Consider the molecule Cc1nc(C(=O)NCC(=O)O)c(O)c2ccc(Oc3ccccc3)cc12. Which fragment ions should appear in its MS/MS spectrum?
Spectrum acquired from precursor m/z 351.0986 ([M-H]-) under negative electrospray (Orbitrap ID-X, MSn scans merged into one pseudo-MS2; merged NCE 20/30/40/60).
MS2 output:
mz         Height     annotation
112.0037   0.12
145.0529   0.08       C9H7NO-
172.0399   0.29       C10H6NO2-
173.0476   0.51       C10H7NO2-
230.0689   0.06       C12H10N2O3-
250.0865   0.47       C16H12NO2-
307.1077   1.00       C18H15N2O3-
351.0976   0.07       C19H15N2O5-
